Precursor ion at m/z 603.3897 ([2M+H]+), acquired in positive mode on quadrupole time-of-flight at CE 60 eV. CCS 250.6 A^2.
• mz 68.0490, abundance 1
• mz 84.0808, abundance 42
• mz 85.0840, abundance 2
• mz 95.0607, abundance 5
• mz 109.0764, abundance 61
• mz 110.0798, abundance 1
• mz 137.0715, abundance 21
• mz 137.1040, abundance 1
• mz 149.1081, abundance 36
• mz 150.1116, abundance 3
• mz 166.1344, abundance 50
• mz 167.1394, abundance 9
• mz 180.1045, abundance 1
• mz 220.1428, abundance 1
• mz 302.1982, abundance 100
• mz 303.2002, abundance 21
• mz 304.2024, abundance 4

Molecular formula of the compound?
C16H23N5O
Precursor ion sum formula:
C32H47N10O2+
Characteristic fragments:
84.0808 = tetrahydropyridinium (piperidine type)
Which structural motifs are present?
amide; piperidine; pyrazole
Top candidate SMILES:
Cc1n[nH]c(C)c1CC(=O)N1CCCCC1c1cnn(C)c1
